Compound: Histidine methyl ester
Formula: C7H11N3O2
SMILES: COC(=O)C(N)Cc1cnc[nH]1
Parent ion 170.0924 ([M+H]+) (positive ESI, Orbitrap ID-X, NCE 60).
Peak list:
# high
83.0599 110.0708 93.0443 56.0492
# mid
81.0443 82.0521
# low
66.0334
